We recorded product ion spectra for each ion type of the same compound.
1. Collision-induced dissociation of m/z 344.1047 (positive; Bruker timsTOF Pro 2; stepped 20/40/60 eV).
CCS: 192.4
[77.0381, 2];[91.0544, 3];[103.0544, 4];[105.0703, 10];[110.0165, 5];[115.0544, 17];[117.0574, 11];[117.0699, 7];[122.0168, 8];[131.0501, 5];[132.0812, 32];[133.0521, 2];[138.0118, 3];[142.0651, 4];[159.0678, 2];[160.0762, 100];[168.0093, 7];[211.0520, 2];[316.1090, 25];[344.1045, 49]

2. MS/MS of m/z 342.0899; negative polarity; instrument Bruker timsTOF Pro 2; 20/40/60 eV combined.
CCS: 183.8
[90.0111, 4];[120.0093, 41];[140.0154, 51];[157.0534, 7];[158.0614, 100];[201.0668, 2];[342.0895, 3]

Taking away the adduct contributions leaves 343.0974 from 344.1047 as [M+H]+, 343.0972 from 342.0899 as [M-H]-.
What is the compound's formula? C17H14FN3O4
Major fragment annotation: from the [M+H]+ precursor, 316.1090 C16H15FN3O3+, 160.0762 C10H10NO+, 132.0812 C9H10N+, 117.0574 C8H7N+, 115.0544 C9H7+
Can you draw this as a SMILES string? CC(NC(=O)c1ccc([N+](=O)[O-])cc1F)c1ccc2c(c1)CC(=O)N2
